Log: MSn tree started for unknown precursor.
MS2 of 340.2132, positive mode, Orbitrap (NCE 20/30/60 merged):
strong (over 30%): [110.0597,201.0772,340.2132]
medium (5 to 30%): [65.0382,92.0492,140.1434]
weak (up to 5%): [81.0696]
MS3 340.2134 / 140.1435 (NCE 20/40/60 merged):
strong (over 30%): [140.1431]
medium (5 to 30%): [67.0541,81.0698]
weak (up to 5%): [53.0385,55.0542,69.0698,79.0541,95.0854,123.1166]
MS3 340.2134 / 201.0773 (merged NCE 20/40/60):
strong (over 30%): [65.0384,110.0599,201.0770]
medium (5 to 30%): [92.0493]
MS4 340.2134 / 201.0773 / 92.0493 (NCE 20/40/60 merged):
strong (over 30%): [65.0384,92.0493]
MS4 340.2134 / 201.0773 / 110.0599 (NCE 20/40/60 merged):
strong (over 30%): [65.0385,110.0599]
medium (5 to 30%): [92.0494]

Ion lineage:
C19H26N5O+, minus C10H8N4O gives C9H18N+
C19H26N5O+, minus C9H17N gives C10H9N4O+, minus C4H3N3O gives C6H6N+
C19H26N5O+, minus C9H17N gives C10H9N4O+, minus C4HN3 gives C6H8NO+
So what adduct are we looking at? [M+H]+. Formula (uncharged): C19H25N5O. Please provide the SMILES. CC1CCN(C(=O)Nc2cnn(Cc3ccccn3)c2)CC12CCC2. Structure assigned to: 9-methyl-N-{1-[(pyridin-2-yl)methyl]-1H-pyrazol-4-yl}-6-azaspiro[3.5]nonane-6-carboxamide.
